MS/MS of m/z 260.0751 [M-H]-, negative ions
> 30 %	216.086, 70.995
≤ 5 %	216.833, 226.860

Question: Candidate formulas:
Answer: C14H15NO2S (+0.1 ppm), C7H18ClFN3O2P (+5.6 ppm), C11H14ClF2N3 (-7.9 ppm), C14H12FNO3 (+8.6 ppm); 22 CHNOPSFCl formulas within 10 ppm
Question: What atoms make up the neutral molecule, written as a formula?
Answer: C14H15NO2S
Question: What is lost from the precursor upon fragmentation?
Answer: CO2 (carbon dioxide) to 216.086
Question: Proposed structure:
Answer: Cc1nc(C(C)(C)c2ccccc2)sc1C(=O)O
Question: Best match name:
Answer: 4-methyl-2-(2-phenylpropan-2-yl)-1,3-thiazole-5-carboxylic acid
Question: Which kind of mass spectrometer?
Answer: Bruker timsTOF Pro 2
Question: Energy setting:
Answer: 20 eV
Question: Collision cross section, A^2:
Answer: 179.8
